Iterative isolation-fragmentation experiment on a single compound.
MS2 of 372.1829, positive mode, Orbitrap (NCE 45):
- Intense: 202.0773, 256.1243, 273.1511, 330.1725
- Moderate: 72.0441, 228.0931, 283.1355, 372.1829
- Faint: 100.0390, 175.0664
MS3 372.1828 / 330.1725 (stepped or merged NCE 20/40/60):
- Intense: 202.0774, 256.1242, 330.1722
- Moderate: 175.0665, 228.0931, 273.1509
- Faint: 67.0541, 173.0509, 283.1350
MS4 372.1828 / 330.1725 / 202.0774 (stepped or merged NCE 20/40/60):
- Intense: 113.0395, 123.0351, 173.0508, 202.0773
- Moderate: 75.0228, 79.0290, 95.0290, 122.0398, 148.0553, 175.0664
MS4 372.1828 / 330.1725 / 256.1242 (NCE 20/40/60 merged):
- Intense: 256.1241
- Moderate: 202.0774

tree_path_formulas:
C19H23FN5O2+, minus C2H2O gives C17H21FN5O+, minus C6H12N2O gives C11H9FN3+
C19H23FN5O2+, minus C2H2O gives C17H21FN5O+, minus C2H6N2O gives C15H15FN3+
Adduct: [M+H]+
Formula: C19H22FN5O2
Smiles: CC(=O)NCC(=O)NC1CCN(c2ccc(-c3cccc(F)c3)nn2)CC1
